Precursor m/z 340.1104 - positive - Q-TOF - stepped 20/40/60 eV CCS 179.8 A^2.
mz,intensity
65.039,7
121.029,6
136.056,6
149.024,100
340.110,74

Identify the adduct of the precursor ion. [M+H]+. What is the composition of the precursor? C18H15FN3O3+. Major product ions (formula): 149.024 C8H5O3+; 121.029 C7H5O2+; 65.039 C5H5+. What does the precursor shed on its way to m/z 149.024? C10H10FN3. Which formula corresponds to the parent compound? C18H14FN3O3. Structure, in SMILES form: Cc1c(NC(=O)c2cccc3c2OCO3)cnn1-c1ccccc1F.
